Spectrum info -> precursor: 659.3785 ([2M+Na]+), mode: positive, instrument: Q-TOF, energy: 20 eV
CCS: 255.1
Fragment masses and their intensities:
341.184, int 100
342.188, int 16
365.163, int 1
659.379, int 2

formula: C18H26N2O3
precursor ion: C36H52N4NaO6+
fragments: 341.184 C18H26N2NaO3+
